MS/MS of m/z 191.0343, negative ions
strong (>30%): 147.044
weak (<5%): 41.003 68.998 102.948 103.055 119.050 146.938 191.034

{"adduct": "[M-H]-", "formula": "C10H8O4", "fragments": "147.044 C9H7O2-", "smiles": "O=C(O)C1=Cc2cccc(O)c2OC1", "instrument": "Orbitrap ID-X", "collision_energy": "NCE 15"}
